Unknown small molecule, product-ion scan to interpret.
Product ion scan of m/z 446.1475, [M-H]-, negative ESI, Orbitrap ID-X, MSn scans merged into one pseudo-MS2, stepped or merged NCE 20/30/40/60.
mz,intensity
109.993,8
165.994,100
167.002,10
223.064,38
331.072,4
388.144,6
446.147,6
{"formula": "C22H26ClN3O5", "smiles": "COc1cc(NC(=O)Cn2c3ccc(Cl)cc3c(=O)n2C(C)(C)C)cc(OC)c1OC"}
